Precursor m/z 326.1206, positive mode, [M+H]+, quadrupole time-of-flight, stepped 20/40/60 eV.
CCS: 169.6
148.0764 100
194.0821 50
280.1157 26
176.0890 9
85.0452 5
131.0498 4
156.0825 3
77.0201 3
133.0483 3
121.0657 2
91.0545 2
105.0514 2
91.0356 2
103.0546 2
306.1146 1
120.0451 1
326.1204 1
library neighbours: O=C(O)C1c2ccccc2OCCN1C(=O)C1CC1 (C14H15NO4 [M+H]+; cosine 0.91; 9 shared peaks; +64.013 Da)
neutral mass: 325.1126
formula: C16H17F2NO4
precursor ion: C16H18F2NO4+
smiles: O=C(O)C1c2ccccc2OCCN1C(=O)CC1CC(F)(F)C1
